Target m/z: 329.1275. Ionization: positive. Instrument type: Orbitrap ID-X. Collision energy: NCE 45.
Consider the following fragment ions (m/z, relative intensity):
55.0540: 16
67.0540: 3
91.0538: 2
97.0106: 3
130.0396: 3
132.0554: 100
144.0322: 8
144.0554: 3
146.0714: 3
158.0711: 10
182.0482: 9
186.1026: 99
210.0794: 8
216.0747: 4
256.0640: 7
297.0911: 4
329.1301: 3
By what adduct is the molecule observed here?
[M+H]+
Which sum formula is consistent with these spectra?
C16H17ClN6
Identify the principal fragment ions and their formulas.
186.1026 C11H12N3+; 132.0554 C7H6N3+; 55.0540 C4H7+
What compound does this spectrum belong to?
4-{4-[(5-chloropyrimidin-2-yl)(methyl)amino]piperidin-1-yl}pyridine-2-carbonitrile
Connectivity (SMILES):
CN(c1ncc(Cl)cn1)C1CCN(c2ccnc(C#N)c2)CC1
